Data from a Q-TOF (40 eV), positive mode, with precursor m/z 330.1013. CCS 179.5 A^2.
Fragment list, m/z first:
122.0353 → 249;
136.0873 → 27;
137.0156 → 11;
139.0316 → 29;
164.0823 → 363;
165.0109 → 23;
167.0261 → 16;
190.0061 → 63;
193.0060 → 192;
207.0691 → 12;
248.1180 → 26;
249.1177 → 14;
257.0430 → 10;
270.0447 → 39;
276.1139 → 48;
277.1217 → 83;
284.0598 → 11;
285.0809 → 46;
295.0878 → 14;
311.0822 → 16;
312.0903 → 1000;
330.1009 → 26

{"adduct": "[M+H]+", "precursor_ion": "C17H17ClN3O2+", "fragments": "312.0903 C17H15ClN3O+; 277.1217 C17H15N3O+; 276.1139 C17H14N3O+; 270.0447 C14H9ClN3O+; 193.0060 C10H6ClO2+; 190.0061 C10H5ClNO+; 164.0823 C8H10N3O+; 122.0353 C5H4N3O+", "neutral_losses": "H2O (water) to 312.0903", "formula": "C17H16ClN3O2", "rdbe": "11", "smiles": "Cc1c(C(=O)Nc2cc3n(n2)CCCC3)oc2c(Cl)cccc12"}
